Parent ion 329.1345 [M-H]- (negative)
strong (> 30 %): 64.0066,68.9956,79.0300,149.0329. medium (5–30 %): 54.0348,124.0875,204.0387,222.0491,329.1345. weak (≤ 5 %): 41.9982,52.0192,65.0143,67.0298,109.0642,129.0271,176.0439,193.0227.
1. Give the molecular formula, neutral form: C13H17F3N6O
2. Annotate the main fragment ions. 204.0387 C7H5F3N3O-; 149.0329 C5H4F3N2-; 124.0875 C6H10N3-; 79.0300 C4H3N2-; 68.9956 CF3-
3. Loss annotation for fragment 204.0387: C6H11N3
4. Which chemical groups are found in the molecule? urea; pyrazole; trifluoromethyl
5. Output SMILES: CCc1nn(C)cc1NC(=O)NCc1cc(C(F)(F)F)nn1C
6. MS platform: Orbitrap ID-X, MSn scans merged into one pseudo-MS2
7. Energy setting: merged NCE 20/30/40/60
